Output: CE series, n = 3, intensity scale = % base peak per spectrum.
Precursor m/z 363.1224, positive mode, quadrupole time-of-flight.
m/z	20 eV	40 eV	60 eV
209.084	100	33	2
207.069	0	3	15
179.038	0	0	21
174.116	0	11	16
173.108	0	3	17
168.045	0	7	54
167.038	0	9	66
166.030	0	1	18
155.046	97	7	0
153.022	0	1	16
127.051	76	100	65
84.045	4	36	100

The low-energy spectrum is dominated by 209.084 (C11H14ClN2+), the high-energy spectrum by 84.045 (C4H6NO+).
Which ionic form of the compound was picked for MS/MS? [M+H]+. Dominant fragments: 209.084 C11H14ClN2+; 207.069 C11H12ClN2+; 179.038 C9H8ClN2+; 173.108 C11H13N2+; 167.038 C8H8ClN2+; 155.046 C6H7N2O3+; 153.022 C7H6ClN2+; 127.051 C5H7N2O2+. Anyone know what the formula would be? C17H19ClN4O3. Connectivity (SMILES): O=C1CCN(CC(=O)N2CCN(C3CC3)c3cc(Cl)ccc32)C(=O)N1.
